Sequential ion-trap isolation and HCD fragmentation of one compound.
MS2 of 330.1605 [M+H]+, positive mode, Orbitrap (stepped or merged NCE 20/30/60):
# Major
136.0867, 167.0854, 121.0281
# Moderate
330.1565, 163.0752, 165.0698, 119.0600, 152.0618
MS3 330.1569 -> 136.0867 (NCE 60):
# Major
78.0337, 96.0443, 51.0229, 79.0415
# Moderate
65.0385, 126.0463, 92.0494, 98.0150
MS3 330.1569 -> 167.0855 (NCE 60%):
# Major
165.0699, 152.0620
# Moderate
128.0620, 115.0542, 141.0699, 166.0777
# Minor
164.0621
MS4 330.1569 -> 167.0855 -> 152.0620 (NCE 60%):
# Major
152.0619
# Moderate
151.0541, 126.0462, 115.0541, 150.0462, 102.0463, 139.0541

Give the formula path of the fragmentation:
C21H20N3O+ -(C14H10O)-> C7H10N3+
C21H20N3O+ -(C8H9N3O)-> C13H11+ -(CH3)-> C12H8+
1. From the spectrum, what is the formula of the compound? C21H19N3O
2. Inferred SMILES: CC(=NNC(=O)C(c1ccccc1)c1ccccc1)c1ccccn1
3. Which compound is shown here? 2,2-diphenyl-N'-[1-(2-pyridinyl)ethylidene]acetohydrazide
